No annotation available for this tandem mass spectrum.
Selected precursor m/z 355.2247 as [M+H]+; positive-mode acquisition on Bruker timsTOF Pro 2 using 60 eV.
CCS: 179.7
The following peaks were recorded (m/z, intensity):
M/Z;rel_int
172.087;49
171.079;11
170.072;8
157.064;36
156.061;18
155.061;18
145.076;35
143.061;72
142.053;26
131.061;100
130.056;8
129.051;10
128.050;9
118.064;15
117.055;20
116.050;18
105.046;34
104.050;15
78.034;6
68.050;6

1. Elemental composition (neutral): C19H26N6O
2. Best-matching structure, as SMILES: CC(C)N1C(=O)NC2CN(Cc3cn(C)nc3-c3cccnc3)CCC21
